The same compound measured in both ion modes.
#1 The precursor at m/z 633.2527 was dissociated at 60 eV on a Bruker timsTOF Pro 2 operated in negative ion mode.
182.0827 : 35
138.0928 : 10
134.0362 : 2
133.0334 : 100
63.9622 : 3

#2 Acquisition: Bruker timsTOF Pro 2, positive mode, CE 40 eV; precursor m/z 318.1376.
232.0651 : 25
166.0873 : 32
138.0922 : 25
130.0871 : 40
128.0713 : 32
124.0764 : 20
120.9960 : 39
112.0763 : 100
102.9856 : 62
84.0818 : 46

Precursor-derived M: 317.1300 from 633.2527 as [2M-H]-, 317.1303 from 318.1376 as [M+H]+.
Best-fit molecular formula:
C14H23NO5S
Assigned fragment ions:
from the [M+H]+ precursor, 130.0871 C6H12NO2+, 120.9960 C3H5O3S+, 112.0763 C6H10NO+, 102.9856 C3H3O2S+, 84.0818 C5H10N+
Inferred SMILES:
C(=O)(CCS(=O)(=O)C1CCCC1)N1CCCC(C(=O)O)C1
